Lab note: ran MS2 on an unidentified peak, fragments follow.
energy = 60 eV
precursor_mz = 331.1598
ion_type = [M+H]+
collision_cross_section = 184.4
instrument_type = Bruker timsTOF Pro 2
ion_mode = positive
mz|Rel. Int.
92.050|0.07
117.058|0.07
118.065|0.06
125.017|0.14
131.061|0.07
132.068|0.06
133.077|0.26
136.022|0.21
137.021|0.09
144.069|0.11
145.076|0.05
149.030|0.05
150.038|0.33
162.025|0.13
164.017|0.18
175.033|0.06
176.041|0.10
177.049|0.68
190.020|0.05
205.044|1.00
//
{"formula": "C17H22N4OS", "smiles": "Cc1cc(C(=O)NC2CC23CCNCC3)c(C)n1-c1nccs1"}
